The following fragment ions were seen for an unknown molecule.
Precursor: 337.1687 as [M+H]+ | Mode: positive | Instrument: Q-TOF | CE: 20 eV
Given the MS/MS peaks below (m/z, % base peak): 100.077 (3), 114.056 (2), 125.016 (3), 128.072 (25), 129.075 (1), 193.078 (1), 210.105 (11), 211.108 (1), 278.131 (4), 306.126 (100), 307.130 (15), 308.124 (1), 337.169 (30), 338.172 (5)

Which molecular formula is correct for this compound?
C18H25ClN2O2
SMILES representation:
CNC(=O)CCCC(=O)N1CCCCCC1c1ccc(Cl)cc1
Q: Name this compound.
5-[2-(4-chlorophenyl)azepan-1-yl]-N-methyl-5-oxopentanamide
